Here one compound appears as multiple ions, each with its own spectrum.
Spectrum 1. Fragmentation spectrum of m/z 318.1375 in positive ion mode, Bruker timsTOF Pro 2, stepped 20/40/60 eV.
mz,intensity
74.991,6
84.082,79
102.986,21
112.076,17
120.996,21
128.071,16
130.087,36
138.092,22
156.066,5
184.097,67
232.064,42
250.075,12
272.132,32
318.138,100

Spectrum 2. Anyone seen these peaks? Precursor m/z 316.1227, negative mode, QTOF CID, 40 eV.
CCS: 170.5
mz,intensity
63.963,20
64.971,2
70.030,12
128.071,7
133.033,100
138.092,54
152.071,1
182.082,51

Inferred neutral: 317.1302 from 318.1375 as [M+H]+; 317.1300 from 316.1227 as [M-H]-
- Write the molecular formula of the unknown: C14H23NO5S
- What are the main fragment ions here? from the [M+H]+ precursor, 272.132 C13H22NO3S+, 232.064 C9H14NO4S+, 184.097 C9H14NO3+, 130.087 C6H12NO2+, 84.082 C5H10N+
- Annotated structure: CC1(C(=O)O)CCN(C(=O)CCS(=O)(=O)C2CCCC2)C1
